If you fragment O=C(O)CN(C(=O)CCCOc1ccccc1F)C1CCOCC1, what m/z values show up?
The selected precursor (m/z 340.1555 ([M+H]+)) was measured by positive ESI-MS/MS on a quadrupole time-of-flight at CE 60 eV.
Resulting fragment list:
65.0397 7
67.0538 7 C5H7+
69.0340 19 C4H5O+
74.0249 7 C2H4NO2+
75.0231 12 C6H3+
77.0393 40
83.0290 24 C5H4F+
88.0404 13 C3H6NO2+
91.0548 9
95.0297 58 C6H4F+
97.0445 48 C6H6F+
98.0606 100 C5H8NO+
105.0338 7 C7H5O+
109.0450 16 C7H6F+
111.0244 14 C6H4FO+
115.0545 23 C9H7+
125.0396 77 C7H6FO+
135.0591 6 C9H8F+
139.0562 22 C8H8FO+
